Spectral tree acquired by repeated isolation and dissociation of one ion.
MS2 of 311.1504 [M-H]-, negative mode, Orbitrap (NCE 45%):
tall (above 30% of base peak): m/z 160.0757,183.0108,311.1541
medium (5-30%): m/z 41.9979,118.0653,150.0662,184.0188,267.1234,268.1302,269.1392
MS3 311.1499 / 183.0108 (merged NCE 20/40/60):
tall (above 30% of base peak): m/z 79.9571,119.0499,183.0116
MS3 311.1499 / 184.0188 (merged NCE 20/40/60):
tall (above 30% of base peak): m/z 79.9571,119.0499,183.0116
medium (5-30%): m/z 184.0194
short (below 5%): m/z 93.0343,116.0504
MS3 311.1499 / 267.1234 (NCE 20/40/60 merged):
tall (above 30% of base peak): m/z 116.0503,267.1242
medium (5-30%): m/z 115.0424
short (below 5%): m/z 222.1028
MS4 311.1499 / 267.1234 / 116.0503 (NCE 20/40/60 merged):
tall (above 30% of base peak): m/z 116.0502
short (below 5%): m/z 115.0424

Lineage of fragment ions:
C17H19N4O2-, minus C2H4O gives C15H15N4O-, minus C7H9N3O gives C8H6N-
{"formula": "C17H20N4O2", "smiles": "C(C)(=O)N1CCc2cc(C(=O)Nc3c(C)c(C)nn3C)ccc21"}
